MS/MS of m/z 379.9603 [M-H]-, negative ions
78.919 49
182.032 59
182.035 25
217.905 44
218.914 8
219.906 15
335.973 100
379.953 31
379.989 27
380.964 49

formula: C15H12BrNO4S
rdbe: 10
name: 2-bromo-5-(2,3-dihydro-1H-indole-1-sulfonyl)benzoic acid
smiles: O=C(O)c1cc(S(=O)(=O)N2CCc3ccccc32)ccc1Br
instrument: Bruker timsTOF Pro 2
collision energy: 20 eV
ccs: 173.5
